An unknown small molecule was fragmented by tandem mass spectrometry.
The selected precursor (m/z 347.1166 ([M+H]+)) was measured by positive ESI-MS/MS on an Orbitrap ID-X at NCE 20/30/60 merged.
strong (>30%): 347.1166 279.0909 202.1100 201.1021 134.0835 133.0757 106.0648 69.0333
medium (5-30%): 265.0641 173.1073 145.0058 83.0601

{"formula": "C16H18N4O3S", "rdbe": "10", "groups": "amide; aniline nitrogen; sulfonamide; benzene ring; pyrazole", "smiles": "Cn1cc(S(=O)(=O)Nc2ccc3c(c2)N(C(=O)C2CC2)CC3)cn1"}
